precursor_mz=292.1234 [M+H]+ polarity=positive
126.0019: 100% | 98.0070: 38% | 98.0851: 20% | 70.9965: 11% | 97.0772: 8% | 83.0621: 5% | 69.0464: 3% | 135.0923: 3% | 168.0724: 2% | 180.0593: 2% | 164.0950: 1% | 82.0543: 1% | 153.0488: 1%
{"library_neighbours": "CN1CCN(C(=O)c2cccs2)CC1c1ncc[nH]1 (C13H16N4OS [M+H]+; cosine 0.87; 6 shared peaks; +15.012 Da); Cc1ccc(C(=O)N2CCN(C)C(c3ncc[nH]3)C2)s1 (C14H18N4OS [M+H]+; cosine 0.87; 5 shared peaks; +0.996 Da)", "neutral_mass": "291.1154", "candidate_formulas": "C13H17N5OS (+2.6 ppm), C7H19F2N5O3S (-5.3 ppm), C9H17N5O6 (-6.0 ppm), C14H18N3O2P (+8.5 ppm); 26 CHNOPSFCl formulas within 10 ppm", "formula": "C13H17N5OS", "name": "2-(1H-imidazol-2-yl)-1-methyl-4-(4-methyl-1,3-thiazole-5-carbonyl)piperazine", "smiles": "C(=O)(c1scnc1C)N1CCN(C)C(c2ncc[nH]2)C1", "instrument": "Bruker timsTOF Pro 2", "collision_energy": "60 eV", "ccs": "163.7"}
